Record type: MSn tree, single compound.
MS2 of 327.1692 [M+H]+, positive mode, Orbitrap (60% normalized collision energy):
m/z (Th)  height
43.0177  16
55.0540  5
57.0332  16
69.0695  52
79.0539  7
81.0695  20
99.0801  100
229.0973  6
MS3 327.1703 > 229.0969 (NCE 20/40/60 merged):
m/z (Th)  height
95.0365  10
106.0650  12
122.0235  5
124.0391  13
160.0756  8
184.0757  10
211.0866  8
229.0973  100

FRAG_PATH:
C19H23N2O3+ -(C6H10O)-> C13H13N2O2+
Molecular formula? C19H22N2O3. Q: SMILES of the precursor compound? CN(C(=O)c1ccc(OCC2CCOCC2)nc1)c1ccccc1.
